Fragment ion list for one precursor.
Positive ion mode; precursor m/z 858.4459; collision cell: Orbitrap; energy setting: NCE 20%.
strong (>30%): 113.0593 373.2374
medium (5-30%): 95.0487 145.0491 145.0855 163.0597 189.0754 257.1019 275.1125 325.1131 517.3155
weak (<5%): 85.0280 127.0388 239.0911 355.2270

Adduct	[M+NH4]+
Precursor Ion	C42H68NO17+
Fragments	517.3155 C30H45O7+, 373.2374 C23H33O4+, 325.1131 C12H21O10+, 163.0597 C6H11O5+, 145.0855 C7H13O3+, 145.0491 C6H9O4+, 113.0593 C6H9O2+, 95.0487 C6H7O+
Formula	C42H64O17
Groups	lactone, ketone, alcohol, methoxy, glycoside
Smiles	COC1CC(OC2CCC3(C)C(CCC45CCC(C6=CC(=O)OC6)C(C)(CCC43)C5=O)C2)OC(C)C1OC1OC(COC2OC(CO)C(O)C(O)C2O)C(O)C(O)C1O
